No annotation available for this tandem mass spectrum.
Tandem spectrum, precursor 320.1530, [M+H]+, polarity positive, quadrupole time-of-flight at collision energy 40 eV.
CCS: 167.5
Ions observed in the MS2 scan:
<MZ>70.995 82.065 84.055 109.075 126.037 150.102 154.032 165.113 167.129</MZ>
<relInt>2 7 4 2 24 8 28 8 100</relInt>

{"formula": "C15H21N5OS", "smiles": "CCc1nc(CC(=O)N2CCC(c3nncn3C)CC2)cs1"}
